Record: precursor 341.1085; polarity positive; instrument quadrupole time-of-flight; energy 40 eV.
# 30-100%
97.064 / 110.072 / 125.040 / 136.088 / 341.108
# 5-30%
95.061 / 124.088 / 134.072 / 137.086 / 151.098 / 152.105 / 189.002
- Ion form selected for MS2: [M+H]+
- formula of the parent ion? C14H18FN4O3S+
- Looking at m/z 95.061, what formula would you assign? C5H7N2+
- what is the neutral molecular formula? C14H17FN4O3S
- What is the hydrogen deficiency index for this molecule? 8
- Which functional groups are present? methoxy; sulfonamide; benzene ring; aryl fluoride
- Enter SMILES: COc1cc(S(=O)(=O)NC2CCc3nc(C)nn3C2)ccc1F
- Substance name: 4-fluoro-3-methoxy-N-{2-methyl-5H,6H,7H,8H-[1,2,4]triazolo[1,5-a]pyridin-6-yl}benzene-1-sulfonamide
